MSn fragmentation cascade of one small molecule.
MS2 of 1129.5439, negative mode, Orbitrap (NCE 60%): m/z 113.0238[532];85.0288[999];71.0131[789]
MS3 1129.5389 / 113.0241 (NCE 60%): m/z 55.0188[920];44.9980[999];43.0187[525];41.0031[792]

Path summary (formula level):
C55H85O24-, minus C50H80O21 gives C5H5O3-
Q: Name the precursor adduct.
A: [M-H]-
Q: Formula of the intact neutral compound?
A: C55H86O24
Q: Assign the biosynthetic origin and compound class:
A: Terpenoids / Triterpenoids
Q: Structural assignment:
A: OC1C(CO)OC(OC2C(C(=O)O)OC(OC3CCC4(C)C(CCC5(C)C4CC=C4C6CC(C)(C)C(OC(=O)C(C)=CC)C(O)C6(COC(C)=O)C(O)CC45C)C3(C)CO)C(OC3OC(CO)C(O)C(O)C3O)C2O)C(O)C1O
Q: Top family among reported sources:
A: Sapindaceae
